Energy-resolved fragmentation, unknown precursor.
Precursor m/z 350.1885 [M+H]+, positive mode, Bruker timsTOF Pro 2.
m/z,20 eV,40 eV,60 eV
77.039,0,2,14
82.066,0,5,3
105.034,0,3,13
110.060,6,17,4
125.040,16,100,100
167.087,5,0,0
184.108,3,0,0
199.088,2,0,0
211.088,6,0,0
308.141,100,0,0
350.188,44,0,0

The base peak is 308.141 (C15H19FN3O3+) when the collision energy is low and 125.040 (C7H6FO+) when it is high.
formula	C18H24FN3O3
name	3-[(3,5-dimethyl-1,2-oxazol-4-yl)methyl]-1-{[3-fluoro-4-(propan-2-yloxy)phenyl]methyl}-3-methylurea
smiles	Cc1noc(C)c1CN(C)C(=O)NCc1ccc(OC(C)C)c(F)c1
